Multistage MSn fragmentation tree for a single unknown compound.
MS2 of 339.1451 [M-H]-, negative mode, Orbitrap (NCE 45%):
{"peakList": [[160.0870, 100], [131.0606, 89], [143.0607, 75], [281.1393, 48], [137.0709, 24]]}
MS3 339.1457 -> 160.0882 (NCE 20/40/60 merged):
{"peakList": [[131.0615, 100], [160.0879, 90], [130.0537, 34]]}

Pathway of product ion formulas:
C18H19N4O3- -(C9H9NO3)-> C9H10N3-
Chemical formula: C18H20N4O3. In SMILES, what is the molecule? COc1cn(CC(=O)NCCc2nc3ccccc3[nH]2)c(C)cc1=O. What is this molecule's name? EiM08-43218.
